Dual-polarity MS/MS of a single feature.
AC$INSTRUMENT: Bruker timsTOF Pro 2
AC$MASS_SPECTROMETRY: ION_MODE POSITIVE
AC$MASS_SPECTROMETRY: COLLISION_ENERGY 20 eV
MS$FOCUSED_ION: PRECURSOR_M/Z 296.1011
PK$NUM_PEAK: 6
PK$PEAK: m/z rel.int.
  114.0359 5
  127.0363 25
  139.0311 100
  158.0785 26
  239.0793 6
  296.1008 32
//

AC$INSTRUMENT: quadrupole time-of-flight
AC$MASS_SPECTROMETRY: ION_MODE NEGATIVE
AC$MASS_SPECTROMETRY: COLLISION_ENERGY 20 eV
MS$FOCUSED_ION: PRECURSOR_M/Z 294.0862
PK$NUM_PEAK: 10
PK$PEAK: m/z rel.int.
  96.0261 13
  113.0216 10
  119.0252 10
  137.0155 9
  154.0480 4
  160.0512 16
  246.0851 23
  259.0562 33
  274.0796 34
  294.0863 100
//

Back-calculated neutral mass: 295.0938 from 296.1011 as [M+H]+; 295.0935 from 294.0862 as [M-H]-.
{"formula": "C14H12F3N3O", "fragments": "from the [M+H]+ precursor, 139.0311 C6H4FN2O+", "smiles": "Fc1cc(CN(C)C(=O)Nc2ccncc2F)ccc1F"}
